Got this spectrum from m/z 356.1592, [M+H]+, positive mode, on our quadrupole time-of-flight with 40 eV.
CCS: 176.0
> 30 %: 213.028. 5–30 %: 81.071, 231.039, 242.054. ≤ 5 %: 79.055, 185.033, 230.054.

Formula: C17H20F3N3O2
Groups: amide, pyridine, piperidine, imidazole, trifluoromethyl
Smiles: CCOC1(C)CCN(C(=O)c2cccn3cc(C(F)(F)F)nc23)CC1
